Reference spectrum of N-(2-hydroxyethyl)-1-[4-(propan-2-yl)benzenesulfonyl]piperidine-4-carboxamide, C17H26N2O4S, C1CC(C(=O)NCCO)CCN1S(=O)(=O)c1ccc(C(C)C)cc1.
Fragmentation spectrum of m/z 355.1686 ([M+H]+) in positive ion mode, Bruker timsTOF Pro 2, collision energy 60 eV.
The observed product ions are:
Dominant (>30%): [91.0549; 119.0864]
Intermediate (5-30%): [77.0388; 79.0546; 82.0654; 103.0550; 104.0623; 117.0707; 147.0924]
Minor (<5%): [115.0549]
